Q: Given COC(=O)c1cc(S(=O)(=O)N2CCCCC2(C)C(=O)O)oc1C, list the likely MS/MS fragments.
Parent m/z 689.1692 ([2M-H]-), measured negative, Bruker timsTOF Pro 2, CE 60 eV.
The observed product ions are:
139.0399 100
156.1015 2
203.0020 63
300.0919 9
344.0819 6
Collision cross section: 236.2
